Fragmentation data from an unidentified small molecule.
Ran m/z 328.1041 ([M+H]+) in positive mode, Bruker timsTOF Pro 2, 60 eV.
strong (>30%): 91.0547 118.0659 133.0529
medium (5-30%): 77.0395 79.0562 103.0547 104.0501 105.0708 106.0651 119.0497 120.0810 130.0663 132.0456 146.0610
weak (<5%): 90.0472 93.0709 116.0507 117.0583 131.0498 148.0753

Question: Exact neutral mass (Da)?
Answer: 327.0963
Question: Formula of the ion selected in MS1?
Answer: C15H22NO3S2+
Question: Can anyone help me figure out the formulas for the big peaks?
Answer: 133.0529 C8H7NO+; 120.0810 C8H10N+; 118.0659 C8H8N+; 104.0501 C7H6N+; 91.0547 C7H7+
Question: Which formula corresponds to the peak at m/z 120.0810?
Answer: C8H10N+
Question: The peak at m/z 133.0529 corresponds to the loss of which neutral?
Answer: C7H15O2S2
Question: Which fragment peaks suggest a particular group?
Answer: 91.0547 = benzyl/tropylium, 77.0395 = phenyl
Question: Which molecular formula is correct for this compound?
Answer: C15H21NO3S2
Question: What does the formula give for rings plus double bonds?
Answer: 6
Question: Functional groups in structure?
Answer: amide, thioether, benzene ring
Question: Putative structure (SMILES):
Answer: CSCc1cccc(NC(=O)CS(=O)(=O)C2CCCC2)c1
Question: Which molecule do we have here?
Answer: 2-(cyclopentanesulfonyl)-N-{3-[(methylsulfanyl)methyl]phenyl}acetamide
